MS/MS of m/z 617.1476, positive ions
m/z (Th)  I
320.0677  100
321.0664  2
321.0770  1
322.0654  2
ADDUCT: [2M+Na]+
FORMULA: C12H15N3O4S
PRECURSOR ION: C24H30N6NaO8S2+
FRAGMENTS: 320.0677 C12H15N3NaO4S+
RDBE: 7
INSTRUMENT: Bruker timsTOF Pro 2
COLLISION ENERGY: 20 eV
CCS: 224.0
